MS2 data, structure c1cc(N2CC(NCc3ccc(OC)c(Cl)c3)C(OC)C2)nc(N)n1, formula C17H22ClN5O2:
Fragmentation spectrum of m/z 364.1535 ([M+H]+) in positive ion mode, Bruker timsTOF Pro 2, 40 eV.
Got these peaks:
Ion m/z: 105.034,111.067,123.068,134.060,151.087,155.027,161.083,163.099,193.110,306.113,332.129,364.155
Relative: 3,4,13,29,10,100,12,12,14,4,4,29
annotation: C7H5O+,C4H7N4+,-,C8H8NO+,-,C8H8ClO+,-,-,-,C14H17ClN5O+,C16H19ClN5O+,C17H23ClN5O2+
Collision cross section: 178.1
